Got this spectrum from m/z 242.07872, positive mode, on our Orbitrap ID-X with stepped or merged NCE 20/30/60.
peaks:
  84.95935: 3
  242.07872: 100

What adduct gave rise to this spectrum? [M+Na]+. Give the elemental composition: C12H13NO3.
